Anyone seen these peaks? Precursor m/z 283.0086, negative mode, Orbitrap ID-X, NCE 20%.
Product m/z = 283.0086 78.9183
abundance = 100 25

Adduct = [M-H]-
Neutral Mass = 284.0160
Formula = C11H13BrN2O2
Smiles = O=C(O)C1CCN(c2cccc(Br)n2)CC1
